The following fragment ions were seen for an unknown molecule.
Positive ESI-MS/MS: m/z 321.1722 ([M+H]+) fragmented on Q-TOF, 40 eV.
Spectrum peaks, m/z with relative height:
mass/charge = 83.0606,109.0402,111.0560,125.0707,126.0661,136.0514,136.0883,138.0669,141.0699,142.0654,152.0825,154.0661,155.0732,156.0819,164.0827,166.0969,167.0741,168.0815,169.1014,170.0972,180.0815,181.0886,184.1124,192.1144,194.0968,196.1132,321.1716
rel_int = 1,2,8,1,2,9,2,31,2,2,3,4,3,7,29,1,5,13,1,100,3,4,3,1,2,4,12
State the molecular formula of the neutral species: C19H20N4O. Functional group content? aniline nitrogen; benzene ring; pyridine; piperidine. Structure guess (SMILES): Cn1ccnc(N2CCC(c3cccc4cnccc34)CC2)c1=O.
